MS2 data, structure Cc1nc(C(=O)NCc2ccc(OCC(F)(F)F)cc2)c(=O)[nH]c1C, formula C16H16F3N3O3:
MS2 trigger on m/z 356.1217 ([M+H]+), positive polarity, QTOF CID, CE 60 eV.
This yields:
mz_values: [77.039,78.047,83.010,91.055,106.042,107.050,189.053]
intensity_values: [10.2,27.3,5.8,5.3,9.5,71.1,100.0]
Ion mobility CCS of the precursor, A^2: 186.8
